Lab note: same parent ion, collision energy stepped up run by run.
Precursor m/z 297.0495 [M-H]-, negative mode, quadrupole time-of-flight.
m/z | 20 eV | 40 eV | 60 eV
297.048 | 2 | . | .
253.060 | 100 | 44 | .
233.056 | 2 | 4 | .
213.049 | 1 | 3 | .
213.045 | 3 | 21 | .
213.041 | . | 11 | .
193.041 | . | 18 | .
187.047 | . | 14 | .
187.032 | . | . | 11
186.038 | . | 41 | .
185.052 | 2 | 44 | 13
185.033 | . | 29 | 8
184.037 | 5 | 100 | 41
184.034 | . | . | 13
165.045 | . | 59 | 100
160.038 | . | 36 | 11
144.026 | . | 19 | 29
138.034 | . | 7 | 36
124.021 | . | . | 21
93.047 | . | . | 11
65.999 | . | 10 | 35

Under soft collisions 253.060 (C12H8F3N2O-) leads; under hard collisions 165.045 (C11H5N2-) leads.
- Molecular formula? C13H9F3N2O3
- Candidate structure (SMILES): n1c(C(=O)O)c(=O)cc(C)n1-c1ccccc1C(F)(F)F
